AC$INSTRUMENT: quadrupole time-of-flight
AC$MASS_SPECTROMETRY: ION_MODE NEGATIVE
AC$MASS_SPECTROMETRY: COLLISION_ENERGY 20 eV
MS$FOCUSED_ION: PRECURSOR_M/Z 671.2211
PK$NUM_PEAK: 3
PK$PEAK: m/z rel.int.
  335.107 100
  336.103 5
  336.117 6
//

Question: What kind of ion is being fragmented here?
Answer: [2M-H]-
Question: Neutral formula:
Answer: C16H20N2O4S
